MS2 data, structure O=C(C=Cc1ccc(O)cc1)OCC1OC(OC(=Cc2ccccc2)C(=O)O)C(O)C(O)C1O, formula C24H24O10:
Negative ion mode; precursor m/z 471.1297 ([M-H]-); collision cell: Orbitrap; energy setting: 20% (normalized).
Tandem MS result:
# Product m/z	relative abundance
91.0552	4
119.0501	34
145.0294	15
163.0398	52
307.0805	100
325.0907	11
427.1375	9
471.1272	8
